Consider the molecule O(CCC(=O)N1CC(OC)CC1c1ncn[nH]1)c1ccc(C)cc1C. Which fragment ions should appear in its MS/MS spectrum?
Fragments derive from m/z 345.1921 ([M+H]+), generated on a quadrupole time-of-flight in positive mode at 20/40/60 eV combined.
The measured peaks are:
68.0508(3) "C4H6N+"
70.0416(6) "C2H4N3+"
96.0565(6) "C4H6N3+"
100.0767(16) "C5H10NO+"
105.0708(20) "C8H9+"
120.0567(17) "C6H6N3+"
135.0814(17) "C9H11O+"
137.0830(17) "C6H9N4+"
169.1093(100) "C7H13N4O+"
177.0915(7) "C11H13O2+"
223.1197(25) "C10H15N4O2+"
345.1929(66) "C18H25N4O3+"
Collision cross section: 179.5
